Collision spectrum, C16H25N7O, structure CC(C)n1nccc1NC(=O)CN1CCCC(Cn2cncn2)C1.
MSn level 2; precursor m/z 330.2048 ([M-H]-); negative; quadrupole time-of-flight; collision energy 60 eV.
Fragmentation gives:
# Peak m/z,relative abundance
68.026,46
82.041,100
108.020,22
108.056,3
